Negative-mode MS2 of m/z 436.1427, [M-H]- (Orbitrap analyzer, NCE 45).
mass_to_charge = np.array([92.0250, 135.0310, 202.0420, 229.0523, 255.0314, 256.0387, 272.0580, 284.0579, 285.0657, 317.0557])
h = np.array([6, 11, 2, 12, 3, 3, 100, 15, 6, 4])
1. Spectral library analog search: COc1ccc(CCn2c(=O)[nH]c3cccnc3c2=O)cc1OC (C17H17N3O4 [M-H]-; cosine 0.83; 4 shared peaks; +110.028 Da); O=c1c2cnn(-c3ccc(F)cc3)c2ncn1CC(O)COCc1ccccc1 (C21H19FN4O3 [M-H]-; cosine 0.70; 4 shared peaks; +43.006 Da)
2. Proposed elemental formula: C22H20FN5O4
3. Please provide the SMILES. COc1ccc(CCNc2ncc3c(=O)n(-c4cccc(F)c4)c(=O)[nH]c3n2)cc1OC
